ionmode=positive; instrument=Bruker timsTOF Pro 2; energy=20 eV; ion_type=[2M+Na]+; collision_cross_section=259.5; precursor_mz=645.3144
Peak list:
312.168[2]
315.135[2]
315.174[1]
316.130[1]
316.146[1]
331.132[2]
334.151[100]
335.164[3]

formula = C18H21N3O2
